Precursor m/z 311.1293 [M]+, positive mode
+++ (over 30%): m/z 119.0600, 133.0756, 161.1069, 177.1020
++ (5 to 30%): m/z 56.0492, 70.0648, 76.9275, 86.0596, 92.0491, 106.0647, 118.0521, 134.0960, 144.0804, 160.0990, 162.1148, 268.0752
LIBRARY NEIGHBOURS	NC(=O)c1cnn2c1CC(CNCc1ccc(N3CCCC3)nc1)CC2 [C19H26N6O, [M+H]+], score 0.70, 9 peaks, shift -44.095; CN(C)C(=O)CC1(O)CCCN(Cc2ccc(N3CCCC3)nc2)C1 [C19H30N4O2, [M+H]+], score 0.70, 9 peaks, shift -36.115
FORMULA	C14H21N3O3S
PRECURSOR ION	C14H21N3O3S+
FRAGMENTS	162.1148 C10H14N2+, 161.1069 C10H13N2+, 144.0804 C10H10N+, 133.0756 C8H9N2+, 119.0600 C7H7N2+, 92.0491 C6H6N+, 86.0596 C4H8NO+, 56.0492 C3H6N+
RDBE	6
SMILES	Nc1cc(S(=O)(=O)N2CCOCC2)ccc1N1CCCC1
INSTRUMENT	Orbitrap ID-X
COLLISION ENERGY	NCE 60
